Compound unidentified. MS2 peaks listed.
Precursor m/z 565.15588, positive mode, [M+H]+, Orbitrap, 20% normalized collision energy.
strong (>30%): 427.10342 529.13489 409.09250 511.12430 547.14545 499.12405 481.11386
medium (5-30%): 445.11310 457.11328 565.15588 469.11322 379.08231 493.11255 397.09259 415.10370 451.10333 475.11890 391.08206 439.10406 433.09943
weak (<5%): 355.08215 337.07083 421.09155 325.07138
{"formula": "C26H28O14", "smiles": "O=c1cc(-c2ccc(O)cc2)oc2c(C3OC(CO)C(O)C(O)C3O)c(O)c(C3OCC(O)C(O)C3O)c(O)c12", "name": "Corymboside", "reported_from": "Passiflora incarnata, Vicia faba, Vitex polygama, Trigonella foenum-graecum, among others"}
